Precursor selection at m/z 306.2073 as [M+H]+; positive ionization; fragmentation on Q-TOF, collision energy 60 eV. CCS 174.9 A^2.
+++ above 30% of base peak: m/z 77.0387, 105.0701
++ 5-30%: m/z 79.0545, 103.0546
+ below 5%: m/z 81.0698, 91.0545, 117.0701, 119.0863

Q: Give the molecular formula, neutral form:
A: C18H27NO3
Q: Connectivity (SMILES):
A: Cc1ccccc1CN(C)C(=O)C(C)OCC1CCCCO1
Q: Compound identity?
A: N-methyl-N-[(2-methylphenyl)methyl]-2-[(oxan-2-yl)methoxy]propanamide
